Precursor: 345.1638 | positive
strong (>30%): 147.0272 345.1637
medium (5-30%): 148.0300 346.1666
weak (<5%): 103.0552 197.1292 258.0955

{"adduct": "[M+H]+", "neutral_mass": "344.1558", "formula": "C19H24N2O2S", "fragments": "258.0955 C15H16NOS+; 147.0272 C9H7S+", "neutral_losses": "C4H9NO (morpholine) to 258.0955", "name": "4-{1-[(1-benzothiophen-3-yl)methyl]piperidine-4-carbonyl}morpholine", "smiles": "O=C(C1CCN(Cc2csc3ccccc23)CC1)N1CCOCC1", "instrument": "Bruker timsTOF Pro 2", "collision_energy": "stepped 20/40/60 eV", "ccs": "182.1"}
